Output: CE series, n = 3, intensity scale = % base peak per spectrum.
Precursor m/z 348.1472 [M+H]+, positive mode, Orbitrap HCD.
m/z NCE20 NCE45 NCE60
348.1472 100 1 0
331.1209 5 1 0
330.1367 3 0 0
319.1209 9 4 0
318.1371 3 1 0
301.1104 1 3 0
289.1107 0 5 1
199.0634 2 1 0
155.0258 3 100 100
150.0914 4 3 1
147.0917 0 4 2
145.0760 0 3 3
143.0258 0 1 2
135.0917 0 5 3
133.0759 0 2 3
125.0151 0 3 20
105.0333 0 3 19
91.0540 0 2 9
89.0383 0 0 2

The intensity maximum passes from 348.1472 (C18H23ClN3O2+) at low energy to 155.0258 (C8H8ClO+) at high energy.
Which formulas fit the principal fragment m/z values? 155.0258 C8H8ClO+; 125.0151 C7H6Cl+; 105.0333 C7H5O+. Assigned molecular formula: C18H22ClN3O2. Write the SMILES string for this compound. COc1cccc(Cn2cnc3c2CCNC32CCOCC2)c1Cl.
